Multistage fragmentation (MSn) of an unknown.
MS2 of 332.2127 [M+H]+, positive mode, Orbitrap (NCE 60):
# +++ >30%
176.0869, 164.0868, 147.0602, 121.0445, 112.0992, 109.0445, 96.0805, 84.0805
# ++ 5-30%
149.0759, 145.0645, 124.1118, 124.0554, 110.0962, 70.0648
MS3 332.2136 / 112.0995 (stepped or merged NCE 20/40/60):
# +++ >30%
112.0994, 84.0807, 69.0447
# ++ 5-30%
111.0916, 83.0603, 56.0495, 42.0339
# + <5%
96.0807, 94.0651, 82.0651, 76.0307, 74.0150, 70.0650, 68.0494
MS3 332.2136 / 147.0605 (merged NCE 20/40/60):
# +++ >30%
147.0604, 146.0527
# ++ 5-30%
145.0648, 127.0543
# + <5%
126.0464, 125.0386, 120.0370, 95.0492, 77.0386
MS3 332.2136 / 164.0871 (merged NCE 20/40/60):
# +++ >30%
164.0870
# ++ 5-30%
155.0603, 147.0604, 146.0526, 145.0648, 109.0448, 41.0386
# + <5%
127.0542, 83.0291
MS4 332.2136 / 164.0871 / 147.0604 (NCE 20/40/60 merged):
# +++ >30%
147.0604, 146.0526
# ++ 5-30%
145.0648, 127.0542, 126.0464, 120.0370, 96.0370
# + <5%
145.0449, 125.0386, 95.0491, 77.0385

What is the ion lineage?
C19H27FN3O+, minus C13H15FNO gives C6H12N2+
C19H27FN3O+, minus C9H19N3O gives C10H8F+
C19H27FN3O+, minus C9H16N2O gives C10H11FN+, minus H3N gives C10H8F+
{"formula": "C19H26FN3O", "smiles": "O=C(NC1CC1)C(c1ccc(F)cc1)N1CCC(N2CCCC2)C1"}
